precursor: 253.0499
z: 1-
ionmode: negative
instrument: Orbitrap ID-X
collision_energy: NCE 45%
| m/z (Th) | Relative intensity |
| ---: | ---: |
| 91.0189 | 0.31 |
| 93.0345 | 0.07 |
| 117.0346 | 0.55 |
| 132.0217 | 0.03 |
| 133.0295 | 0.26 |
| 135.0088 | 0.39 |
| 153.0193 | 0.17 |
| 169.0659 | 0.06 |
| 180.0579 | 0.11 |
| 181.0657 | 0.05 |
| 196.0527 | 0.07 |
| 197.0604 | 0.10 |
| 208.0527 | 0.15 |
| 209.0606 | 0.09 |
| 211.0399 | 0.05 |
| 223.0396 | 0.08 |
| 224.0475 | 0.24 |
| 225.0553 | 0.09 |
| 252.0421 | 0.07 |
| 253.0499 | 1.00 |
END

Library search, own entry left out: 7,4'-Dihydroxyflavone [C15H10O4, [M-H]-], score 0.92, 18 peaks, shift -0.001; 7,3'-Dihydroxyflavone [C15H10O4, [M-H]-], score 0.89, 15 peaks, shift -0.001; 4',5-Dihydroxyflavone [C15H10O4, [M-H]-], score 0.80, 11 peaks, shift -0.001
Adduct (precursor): [M-H]-
Determine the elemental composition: C15H10O4
Anyone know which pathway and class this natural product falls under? Shikimates and Phenylpropanoids / Flavonoids
Can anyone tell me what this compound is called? Hispidol
What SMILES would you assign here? O=C1C(=Cc2ccc(O)cc2)Oc2cc(O)ccc21
